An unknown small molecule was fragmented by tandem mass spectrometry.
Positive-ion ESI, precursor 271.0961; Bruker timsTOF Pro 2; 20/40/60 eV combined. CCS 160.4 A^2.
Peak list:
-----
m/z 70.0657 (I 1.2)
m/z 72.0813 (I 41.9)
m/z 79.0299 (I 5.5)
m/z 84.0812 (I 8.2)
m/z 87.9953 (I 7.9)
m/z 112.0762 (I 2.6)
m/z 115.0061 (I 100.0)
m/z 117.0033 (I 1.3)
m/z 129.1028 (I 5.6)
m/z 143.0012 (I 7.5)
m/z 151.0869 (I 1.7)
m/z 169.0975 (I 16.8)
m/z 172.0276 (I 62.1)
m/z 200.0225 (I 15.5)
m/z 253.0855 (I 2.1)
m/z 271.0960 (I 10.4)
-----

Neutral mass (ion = [M+H]+): 271.0961 - 1.0073 = 270.0888 Da.
Mass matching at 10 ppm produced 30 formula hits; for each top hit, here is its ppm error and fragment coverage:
C8H18N2O6S +1.0 ppm, 88%
C11H15ClN4O2 +1.7 ppm, 97%
C7H16FN4O4P -1.8 ppm, 66%
C10H15N4O3P +2.4 ppm, 94%
C6H16Cl2N8 +4.9 ppm, 46%
Assigned: C11H15ClN4O2; ppm error +1.7; rings + double bonds 6.
Given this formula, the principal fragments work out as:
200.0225 C7H7ClN3O2+, loss of pyrrolidine (C4H9N)
172.0276 C6H7ClN3O+, loss of C5H9NO
169.0975 C8H13N2O2+, loss of C3H3ClN2
143.0012 C5H4ClN2O+, loss of C6H12N2O
115.0061 C4H4ClN2+, loss of C7H12N2O2
84.0812 C5H10N+, loss of C6H6ClN3O2
72.0813 C4H10N+, loss of C7H6ClN3O2
Taken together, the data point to O=C(Cn1cc(Cl)cn1)NCC(=O)N1CCCC1 (C11H15ClN4O2).
